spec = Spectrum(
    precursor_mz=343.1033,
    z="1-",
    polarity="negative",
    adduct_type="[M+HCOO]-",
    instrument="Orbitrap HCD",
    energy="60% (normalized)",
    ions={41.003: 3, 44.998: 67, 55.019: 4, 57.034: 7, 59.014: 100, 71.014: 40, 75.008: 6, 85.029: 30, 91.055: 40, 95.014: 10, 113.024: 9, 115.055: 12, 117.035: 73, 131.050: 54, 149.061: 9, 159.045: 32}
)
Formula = C14H18O7
Smiles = c1(CC(=O)OC2C(O)OC(CO)C(O)C2O)ccccc1
